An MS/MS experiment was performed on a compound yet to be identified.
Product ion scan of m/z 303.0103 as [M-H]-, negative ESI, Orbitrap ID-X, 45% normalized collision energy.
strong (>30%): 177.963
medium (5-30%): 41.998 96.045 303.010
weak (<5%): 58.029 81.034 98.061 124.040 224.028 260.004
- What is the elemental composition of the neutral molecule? C12H11Cl2FN2O2
- Connectivity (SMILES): c1(Cl)cc(NC(=O)C2CCCC(=O)N2)cc(Cl)c1F
